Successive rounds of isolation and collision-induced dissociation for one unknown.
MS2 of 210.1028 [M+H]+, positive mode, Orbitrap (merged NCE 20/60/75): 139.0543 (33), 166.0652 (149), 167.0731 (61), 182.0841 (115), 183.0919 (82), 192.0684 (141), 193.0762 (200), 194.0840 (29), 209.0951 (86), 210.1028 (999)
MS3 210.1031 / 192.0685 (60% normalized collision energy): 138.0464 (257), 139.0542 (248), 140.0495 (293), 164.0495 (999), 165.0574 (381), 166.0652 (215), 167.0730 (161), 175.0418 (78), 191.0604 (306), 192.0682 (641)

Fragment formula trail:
C13H12N3+, minus H4N gives C13H8N2+
1. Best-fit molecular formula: C13H11N3
2. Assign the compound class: Quinolines and derivatives / Benzoquinolines
3. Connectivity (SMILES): Nc1ccc2cc3ccc(N)cc3nc2c1
4. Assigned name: Proflavine
